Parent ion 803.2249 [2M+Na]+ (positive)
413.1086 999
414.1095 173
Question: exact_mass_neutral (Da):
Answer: 390.1191
Question: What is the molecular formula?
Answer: C20H17F3N2O3
Question: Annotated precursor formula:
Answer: C40H34F6N4NaO6+
Question: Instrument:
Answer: Bruker timsTOF Pro 2
Question: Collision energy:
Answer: stepped 20/40/60 eV
Question: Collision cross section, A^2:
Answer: 284.0
